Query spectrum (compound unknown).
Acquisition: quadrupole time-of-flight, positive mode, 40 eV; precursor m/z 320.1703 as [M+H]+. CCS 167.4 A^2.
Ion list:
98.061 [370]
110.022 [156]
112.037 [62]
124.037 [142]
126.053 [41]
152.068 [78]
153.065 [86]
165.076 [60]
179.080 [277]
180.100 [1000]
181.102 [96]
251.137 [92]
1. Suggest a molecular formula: C13H20F3N5O
2. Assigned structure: CC1(C)CN(CC(F)(F)F)CCN1C(=O)CCn1ccnn1
